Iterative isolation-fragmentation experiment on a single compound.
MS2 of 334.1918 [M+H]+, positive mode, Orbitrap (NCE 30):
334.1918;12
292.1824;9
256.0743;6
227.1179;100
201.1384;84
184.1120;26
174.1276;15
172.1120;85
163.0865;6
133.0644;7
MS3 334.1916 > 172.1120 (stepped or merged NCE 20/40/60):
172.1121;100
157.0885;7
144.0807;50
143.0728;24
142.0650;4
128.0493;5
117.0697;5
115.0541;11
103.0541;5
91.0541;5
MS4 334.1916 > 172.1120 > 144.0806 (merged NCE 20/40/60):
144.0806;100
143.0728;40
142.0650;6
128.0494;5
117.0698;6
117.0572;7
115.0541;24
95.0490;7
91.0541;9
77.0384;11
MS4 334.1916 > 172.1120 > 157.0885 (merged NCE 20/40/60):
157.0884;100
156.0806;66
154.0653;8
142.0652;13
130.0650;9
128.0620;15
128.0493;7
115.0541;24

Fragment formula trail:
C21H24N3O+ -(C9H10N2O)-> C12H14N+ -(C2H4)-> C10H10N+
C21H24N3O+ -(C9H10N2O)-> C12H14N+ -(CH3)-> C11H11N+
Formula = C21H23N3O
Smiles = N1(C(=O)NCc2ccccc2)CCc2cn(CC)c3cccc(c23)C1
